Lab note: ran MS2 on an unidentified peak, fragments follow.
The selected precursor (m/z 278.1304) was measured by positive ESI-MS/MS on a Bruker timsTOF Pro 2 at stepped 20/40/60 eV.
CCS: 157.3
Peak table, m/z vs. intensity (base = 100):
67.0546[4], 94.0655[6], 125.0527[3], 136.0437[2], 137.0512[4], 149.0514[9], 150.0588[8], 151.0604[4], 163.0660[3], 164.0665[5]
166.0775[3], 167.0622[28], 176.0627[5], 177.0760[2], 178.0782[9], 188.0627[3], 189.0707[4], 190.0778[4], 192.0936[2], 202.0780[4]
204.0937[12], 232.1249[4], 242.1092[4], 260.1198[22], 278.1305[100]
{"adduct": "[M+H]+", "neutral_mass": "277.1227", "precursor_ion": "C14H17FN3O2+", "fragments": "260.1198 C14H15FN3O+; 204.0937 C11H11FN3+; 190.0778 C10H9FN3+; 178.0782 C9H9FN3+; 176.0627 C9H7FN3+; 150.0588 C8H7FN2+; 149.0514 C8H6FN2+; 94.0655 C6H8N+", "formula": "C14H16FN3O2", "rdbe": "8", "smiles": "Cn1c(N2CCCC(C(=O)O)C2)nc2c(F)cccc21"}
